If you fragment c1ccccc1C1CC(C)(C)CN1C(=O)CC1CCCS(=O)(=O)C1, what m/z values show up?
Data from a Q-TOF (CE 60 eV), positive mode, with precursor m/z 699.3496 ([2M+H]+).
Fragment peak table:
Dominant (above 30% of base peak)	117.0716	175.0433 [C7H11O3S+]	176.1483	350.1785 [C19H28NO3S+]
